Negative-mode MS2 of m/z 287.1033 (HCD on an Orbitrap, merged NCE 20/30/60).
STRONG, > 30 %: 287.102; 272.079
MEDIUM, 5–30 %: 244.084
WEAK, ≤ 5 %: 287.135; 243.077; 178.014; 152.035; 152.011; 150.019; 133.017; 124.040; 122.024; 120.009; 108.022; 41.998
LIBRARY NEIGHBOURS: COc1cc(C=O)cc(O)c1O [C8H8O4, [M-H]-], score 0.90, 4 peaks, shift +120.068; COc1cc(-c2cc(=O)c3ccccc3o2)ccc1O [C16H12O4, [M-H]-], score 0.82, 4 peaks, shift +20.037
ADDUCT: [M-H]-
NEUTRAL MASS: 288.1110
FORMULA: C15H16N2O4
DIAGNOSTIC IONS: 41.998 = cyanate
SMILES: N1C(=O)C2CC(=CC)CN2C(=O)c2cc(OC)c(O)cc21
NAME: Oxotomaymycin
REPORTED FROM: Streptomyces achromogenes
